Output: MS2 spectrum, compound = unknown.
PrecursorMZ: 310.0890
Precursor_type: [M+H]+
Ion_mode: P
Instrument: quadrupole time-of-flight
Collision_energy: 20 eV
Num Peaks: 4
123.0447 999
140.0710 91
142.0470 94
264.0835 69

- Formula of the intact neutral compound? C15H13F2NO4
- Give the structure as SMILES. CCc1ccc(C(=O)NC(C(=O)O)c2ccc(F)c(F)c2)o1
